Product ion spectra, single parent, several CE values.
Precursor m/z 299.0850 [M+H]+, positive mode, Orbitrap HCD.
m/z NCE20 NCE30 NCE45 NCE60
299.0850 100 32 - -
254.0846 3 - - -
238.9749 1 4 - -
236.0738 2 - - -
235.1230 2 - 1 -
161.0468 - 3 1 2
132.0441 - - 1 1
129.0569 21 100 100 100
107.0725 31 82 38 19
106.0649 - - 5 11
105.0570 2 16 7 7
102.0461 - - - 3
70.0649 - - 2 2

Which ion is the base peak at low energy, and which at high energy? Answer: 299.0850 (C16H15N2O2S+) and 129.0569 (C9H7N+), respectively.
Give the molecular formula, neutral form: C16H14N2O2S
Which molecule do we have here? N-(2-methylphenyl)quinoline-5-sulfonamide
What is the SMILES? Cc1ccccc1NS(=O)(=O)c1cccc2ncccc12
